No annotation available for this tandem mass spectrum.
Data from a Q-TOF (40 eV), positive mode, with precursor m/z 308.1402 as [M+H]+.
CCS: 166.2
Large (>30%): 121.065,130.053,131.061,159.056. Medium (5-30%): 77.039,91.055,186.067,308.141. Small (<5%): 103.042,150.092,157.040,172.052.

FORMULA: C18H17N3O2
SMILES: COc1cccc(CN(C)C(=O)c2ccnc3ccncc23)c1
